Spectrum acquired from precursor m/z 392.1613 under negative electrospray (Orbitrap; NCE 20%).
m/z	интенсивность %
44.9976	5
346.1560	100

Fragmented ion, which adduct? [M+HCOO]-. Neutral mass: 347.1634. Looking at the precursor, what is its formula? C22H22N3O4-. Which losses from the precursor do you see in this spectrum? CH2O2 (formic acid from the adduct) to 346.1560. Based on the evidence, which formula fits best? C21H21N3O2. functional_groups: amide; benzene ring; pyridine. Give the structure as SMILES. CC(=O)Nc1cc(C(=O)NC(C)c2ccccc2)c2ccc(C)nc2c1. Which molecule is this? 7-ACETAMIDO-2-METHYL-N-(1-PHENYLETHYL)QUINOLINE-5-CARBOXAMIDE.
